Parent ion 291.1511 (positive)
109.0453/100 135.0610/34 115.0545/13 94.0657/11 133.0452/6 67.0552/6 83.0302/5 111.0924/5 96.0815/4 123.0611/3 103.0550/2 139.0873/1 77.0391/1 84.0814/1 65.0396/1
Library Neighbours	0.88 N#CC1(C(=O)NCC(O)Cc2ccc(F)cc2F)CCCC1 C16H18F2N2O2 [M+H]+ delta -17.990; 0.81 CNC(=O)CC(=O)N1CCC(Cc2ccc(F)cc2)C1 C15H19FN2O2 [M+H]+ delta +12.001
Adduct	[M+H]+
Candidate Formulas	C9H19FN8S (+0.3 ppm), C17H23O2P (+0.9 ppm), C8H21ClF2N6O (+1.7 ppm), C16H19FN2O2 (+2.6 ppm), C13H23FN2O2S (-9.0 ppm); 20 CHNOPSFCl formulas within 10 ppm
Formula	C16H19FN2O2
Fragments	135.0610 C9H8F+; 133.0452 C9H6F+; 115.0545 C9H7+; 109.0453 C7H6F+; 67.0552 C5H7+
Diagnostic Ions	109.0453 = fluorobenzyl
Groups	amide; alcohol; nitrile; benzene ring; aryl fluoride
Smiles	N#CC1(C(=O)NC(CO)Cc2ccc(F)cc2)CCCC1
Instrument	Bruker timsTOF Pro 2
Collision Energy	40 eV
Ccs	167.7
